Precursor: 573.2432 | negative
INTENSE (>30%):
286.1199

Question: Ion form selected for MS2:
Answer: [2M-H]-
Question: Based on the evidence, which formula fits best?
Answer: C15H17N3O3
Question: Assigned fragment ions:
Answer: 286.1199 C15H16N3O3-
Question: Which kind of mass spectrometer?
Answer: Bruker timsTOF Pro 2
Question: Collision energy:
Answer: 20 eV
Question: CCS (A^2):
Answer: 224.1
